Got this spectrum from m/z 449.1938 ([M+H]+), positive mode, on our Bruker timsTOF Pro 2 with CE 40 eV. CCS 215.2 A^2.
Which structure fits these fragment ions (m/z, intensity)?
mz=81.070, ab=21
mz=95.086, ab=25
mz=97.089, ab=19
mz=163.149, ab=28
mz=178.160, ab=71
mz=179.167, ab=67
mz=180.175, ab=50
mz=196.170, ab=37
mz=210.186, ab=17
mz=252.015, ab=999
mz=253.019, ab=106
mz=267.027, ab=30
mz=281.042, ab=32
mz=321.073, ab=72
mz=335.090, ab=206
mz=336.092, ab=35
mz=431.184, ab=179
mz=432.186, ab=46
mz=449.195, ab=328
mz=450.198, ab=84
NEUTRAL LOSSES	H2O (water) to 431.184
FORMULA	C23H32N2O3S2
SMILES	CC1CCC(O)C(C2CCCCN2Cc2csc(-c3ccc(S(C)(=O)=O)cc3)n2)C1
